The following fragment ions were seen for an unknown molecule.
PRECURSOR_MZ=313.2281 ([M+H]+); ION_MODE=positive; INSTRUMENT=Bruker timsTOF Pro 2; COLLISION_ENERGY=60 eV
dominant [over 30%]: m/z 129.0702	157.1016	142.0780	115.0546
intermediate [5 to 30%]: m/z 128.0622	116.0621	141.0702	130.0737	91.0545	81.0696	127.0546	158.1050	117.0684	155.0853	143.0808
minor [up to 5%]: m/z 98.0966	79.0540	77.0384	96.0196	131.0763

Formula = C20H28N2O
Name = N-{4-[(1,2,2a,3,4,5-hexahydroacenaphthylen-1-yl)amino]cyclohexyl}acetamide
Smiles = CC(=O)NC1CCC(NC2CC3CCCc4cccc2c43)CC1
